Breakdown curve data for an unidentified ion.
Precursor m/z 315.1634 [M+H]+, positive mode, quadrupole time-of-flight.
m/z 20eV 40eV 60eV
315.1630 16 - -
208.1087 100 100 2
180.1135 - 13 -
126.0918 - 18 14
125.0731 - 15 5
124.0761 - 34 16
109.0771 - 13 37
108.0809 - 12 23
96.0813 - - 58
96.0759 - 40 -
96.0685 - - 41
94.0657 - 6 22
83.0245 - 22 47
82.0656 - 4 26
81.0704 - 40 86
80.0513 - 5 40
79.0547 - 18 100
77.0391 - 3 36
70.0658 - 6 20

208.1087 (C10H14N3O2+) dominates at low energy and 79.0547 (C6H7+) at high energy.
{"fragments": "208.1087 C10H14N3O2+; 180.1135 C9H14N3O+; 126.0918 C7H12NO+; 124.0761 C7H10NO+; 108.0809 C7H10N+; 96.0813 C6H10N+; 96.0685 C5H8N2+; 94.0657 C6H8N+", "formula": "C14H20F2N4O2", "smiles": "Cc1noc(CC2CCCN(C(=O)NC3CC(F)(F)C3)C2)n1"}
